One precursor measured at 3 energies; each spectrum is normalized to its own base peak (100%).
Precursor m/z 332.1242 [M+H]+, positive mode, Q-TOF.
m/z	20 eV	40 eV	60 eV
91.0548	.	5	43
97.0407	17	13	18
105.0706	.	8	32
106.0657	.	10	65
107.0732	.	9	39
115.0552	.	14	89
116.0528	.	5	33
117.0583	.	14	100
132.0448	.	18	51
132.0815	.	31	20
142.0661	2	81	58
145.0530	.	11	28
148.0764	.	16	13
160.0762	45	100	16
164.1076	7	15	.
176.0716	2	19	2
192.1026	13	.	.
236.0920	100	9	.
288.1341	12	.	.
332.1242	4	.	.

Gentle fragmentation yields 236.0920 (C12H14NO4+) as the main ion, while stronger fragmentation makes 117.0583 (C8H7N+) the main ion.
1. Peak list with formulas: 288.1341 C15H18N3O3+, 236.0920 C12H14NO4+, 192.1026 C11H14NO2+, 176.0716 C10H10NO2+, 164.1076 C10H14NO+, 160.0762 C10H10NO+, 148.0764 C9H10NO+, 145.0530 C9H7NO+
2. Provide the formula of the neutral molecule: C16H17N3O5
3. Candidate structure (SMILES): c1ccn(Cc2cccc(NC(=O)C(C)(OC)C(=O)O)c2)c(=O)n1
